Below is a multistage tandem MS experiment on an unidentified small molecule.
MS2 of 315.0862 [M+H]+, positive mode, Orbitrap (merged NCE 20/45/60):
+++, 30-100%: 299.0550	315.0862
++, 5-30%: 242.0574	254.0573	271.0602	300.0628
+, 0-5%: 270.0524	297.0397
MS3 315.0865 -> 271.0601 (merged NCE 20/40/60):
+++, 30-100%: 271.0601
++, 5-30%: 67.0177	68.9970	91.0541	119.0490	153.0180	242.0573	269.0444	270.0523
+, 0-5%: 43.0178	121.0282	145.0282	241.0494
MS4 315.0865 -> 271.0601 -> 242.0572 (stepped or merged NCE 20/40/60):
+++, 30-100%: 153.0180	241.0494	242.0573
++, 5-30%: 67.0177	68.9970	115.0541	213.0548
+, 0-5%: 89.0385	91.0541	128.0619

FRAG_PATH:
C17H15O6+ -(C2H4O)-> C15H11O5+ -(CHO)-> C14H10O4+
Suggest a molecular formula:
C17H14O6
Assign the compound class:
Phenylpropanoids and polyketides / Flavonoids
Molecular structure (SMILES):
COc1cc(O)c2c(=O)cc(-c3ccc(O)c(OC)c3)oc2c1
Substance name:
Velutin
Natural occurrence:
Lethedon tannensis, Artemisia gmelinii, Vernonanthura nudiflora and others
